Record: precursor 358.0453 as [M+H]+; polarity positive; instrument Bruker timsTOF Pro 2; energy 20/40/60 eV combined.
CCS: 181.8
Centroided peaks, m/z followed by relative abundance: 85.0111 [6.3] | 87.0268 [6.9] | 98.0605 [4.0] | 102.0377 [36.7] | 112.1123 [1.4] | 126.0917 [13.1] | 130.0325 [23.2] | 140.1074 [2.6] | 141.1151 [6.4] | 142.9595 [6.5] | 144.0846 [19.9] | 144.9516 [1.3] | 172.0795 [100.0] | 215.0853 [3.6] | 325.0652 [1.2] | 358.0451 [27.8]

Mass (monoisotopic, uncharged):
357.0372
Q: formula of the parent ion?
C14H17ClN3O2S2+
Which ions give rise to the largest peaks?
172.0795 C8H14NOS+; 130.0325 C5H8NOS+; 102.0377 C4H8NS+
Calculated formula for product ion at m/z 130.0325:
C5H8NOS+
m/z 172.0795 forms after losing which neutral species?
C6H3ClN2OS
Assigned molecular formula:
C14H16ClN3O2S2
Unsaturation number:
8
Which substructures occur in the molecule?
lactam; thioether; thiophene; aryl chloride
Predicted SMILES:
CC(C)N1CCCC(Sc2nnc(-c3ccc(Cl)s3)o2)C1=O
